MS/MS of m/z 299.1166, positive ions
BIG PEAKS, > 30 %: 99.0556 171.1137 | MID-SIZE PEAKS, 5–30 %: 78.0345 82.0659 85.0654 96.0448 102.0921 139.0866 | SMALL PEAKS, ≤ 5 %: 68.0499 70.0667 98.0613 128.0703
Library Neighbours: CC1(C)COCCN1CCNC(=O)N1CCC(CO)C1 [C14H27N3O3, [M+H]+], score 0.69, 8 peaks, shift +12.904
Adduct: [M+H]+
Candidate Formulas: C14H19ClN2O3 (+3.0 ppm), C12H15FN4O4 (+5.3 ppm), C10H17F3N4OS (+6.1 ppm), C14H19ClF4 (-6.1 ppm), C13H16F2N4S (+9.9 ppm); 39 CHNOPSFCl formulas within 10 ppm
Formula: C14H19ClN2O3
Smiles: COCC1CN(C(=O)NCCOc2cccc(Cl)c2)C1
Instrument: Bruker timsTOF Pro 2
Collision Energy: 40 eV
Ccs: 172.7
